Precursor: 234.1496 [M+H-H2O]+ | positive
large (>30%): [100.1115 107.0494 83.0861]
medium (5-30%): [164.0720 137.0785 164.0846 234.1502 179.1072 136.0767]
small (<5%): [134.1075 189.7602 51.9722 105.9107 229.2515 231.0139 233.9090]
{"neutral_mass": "251.1521", "formula": "C14H21NO3", "fragments": "107.0494 C7H7O+, 100.1115 C6H14N+, 83.0861 C6H11+", "rdbe": "5", "smiles": "CC(C)C(O)CCNC(=O)Cc1cccc(O)c1", "instrument": "Bruker timsTOF Pro 2", "collision_energy": "20 eV", "ccs": "162.1"}
